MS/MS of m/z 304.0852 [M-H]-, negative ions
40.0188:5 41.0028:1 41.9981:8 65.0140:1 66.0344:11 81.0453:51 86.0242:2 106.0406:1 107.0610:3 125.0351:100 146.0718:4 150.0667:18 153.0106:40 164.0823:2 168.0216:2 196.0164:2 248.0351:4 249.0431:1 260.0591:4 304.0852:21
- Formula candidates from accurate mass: C12H20Cl2F3N (0.0 ppm), C13H20FNO2S2 (+1.7 ppm), C15H16ClN3O2 (-2.1 ppm), C8H16ClN9S (-4.3 ppm), C12H16FNO7 (+4.6 ppm); 22 CHNOPSFCl formulas within 5 ppm
- Which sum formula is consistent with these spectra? C15H16ClN3O2
- Determine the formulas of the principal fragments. 153.0106 C8H6ClO-; 150.0667 C7H8N3O-; 81.0453 C4H5N2-; 66.0344 C4H4N-; 41.9981 CNO-
- What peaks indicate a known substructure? 41.9981 = cyanate
- In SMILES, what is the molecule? c1(C(=O)N2CCOC(c3ccc(Cl)cc3)C2)cc(C)[nH]n1
- Which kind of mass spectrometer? Orbitrap ID-X
- Collision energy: stepped or merged NCE 20/30/60
